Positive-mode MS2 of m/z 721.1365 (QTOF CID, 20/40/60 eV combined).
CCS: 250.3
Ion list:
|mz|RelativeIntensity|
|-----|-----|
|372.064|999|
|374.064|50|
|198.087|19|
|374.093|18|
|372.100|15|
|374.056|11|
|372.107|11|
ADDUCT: [2M+Na]+
FORMULA: C15H13ClFN5O2
